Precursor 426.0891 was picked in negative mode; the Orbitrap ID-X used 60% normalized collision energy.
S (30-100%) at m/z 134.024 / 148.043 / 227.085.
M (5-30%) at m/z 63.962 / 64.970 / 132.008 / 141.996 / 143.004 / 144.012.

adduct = [M+Cl]-
formula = C18H21N3O5S
fragments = 64.970 HO2S-; 63.962 O2S-
groups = amide, sulfonamide, benzene ring, piperidine
smiles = Cn1cc(S(=O)(=O)N2CCCCC2)cc1C(=O)Nc1ccc2c(c1)OCO2
